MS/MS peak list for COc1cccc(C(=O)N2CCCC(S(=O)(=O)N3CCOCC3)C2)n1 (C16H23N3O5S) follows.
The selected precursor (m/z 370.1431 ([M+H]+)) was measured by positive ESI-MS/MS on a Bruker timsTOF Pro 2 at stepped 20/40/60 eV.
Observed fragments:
(93.021,17) (C5H3NO+)
(108.045,94) (C6H6NO+)
(126.056,8)
(136.040,28) (C7H6NO2+)
(165.067,7) (C8H9N2O2+)
(219.114,72) (C12H15N2O2+)
(283.075,10) (C12H15N2O4S+)
(370.144,100) (C16H24N3O5S+)
Collision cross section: 177.7
